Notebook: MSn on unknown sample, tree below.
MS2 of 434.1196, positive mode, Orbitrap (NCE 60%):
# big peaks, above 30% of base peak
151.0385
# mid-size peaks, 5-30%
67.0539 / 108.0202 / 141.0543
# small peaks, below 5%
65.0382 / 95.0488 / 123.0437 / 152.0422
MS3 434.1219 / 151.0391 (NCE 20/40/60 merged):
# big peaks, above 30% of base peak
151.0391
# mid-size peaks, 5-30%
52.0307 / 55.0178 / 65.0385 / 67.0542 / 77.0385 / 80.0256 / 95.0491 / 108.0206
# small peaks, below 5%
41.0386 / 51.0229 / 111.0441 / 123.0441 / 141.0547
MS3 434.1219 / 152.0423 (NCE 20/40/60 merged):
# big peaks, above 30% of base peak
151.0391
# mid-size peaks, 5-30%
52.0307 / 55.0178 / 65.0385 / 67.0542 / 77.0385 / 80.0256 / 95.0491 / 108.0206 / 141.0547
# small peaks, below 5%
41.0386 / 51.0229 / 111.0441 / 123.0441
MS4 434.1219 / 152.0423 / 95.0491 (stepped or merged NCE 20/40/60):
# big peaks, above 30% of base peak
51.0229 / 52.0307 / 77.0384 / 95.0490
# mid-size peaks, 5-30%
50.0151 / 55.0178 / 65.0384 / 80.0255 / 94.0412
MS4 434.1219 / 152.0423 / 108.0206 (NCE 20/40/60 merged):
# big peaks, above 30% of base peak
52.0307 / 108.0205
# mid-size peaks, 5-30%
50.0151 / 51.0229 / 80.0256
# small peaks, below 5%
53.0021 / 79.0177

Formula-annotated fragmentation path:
C22H19F3NO5+, minus C14H12F3NO2 gives C8H7O3+
- PRECURSOR_TYPE: [M+H]+
- State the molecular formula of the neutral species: C22H18F3NO5
- Deduced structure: COc1cccc(Oc2ccc(C(F)(F)F)cc2NC(=O)c2ccc(O)c(OC)c2)c1
